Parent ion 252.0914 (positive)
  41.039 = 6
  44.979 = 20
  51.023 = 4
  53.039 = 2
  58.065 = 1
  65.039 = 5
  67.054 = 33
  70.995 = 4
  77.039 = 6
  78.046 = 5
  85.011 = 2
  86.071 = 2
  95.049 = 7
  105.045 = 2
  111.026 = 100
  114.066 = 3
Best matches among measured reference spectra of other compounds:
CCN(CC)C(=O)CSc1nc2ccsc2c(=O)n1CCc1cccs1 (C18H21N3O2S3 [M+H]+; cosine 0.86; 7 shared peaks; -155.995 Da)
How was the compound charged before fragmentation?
[M+H]+
MONOISOTOPIC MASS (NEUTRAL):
251.0841
Formulas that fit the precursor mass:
C10H13N5OS (+0.2 ppm), C9H15ClFN3O2 (+1.8 ppm), C7H14FN5O2S (-4.4 ppm); 7 CHNOPSFCl formulas within 5 ppm
Identify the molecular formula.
C10H13N5OS
Compound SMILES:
n1ncn(CC(=O)N(C)C(C)c2cccs2)n1
Instrument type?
Orbitrap ID-X, MSn scans merged into one pseudo-MS2
CE:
merged NCE 15/20/40/60
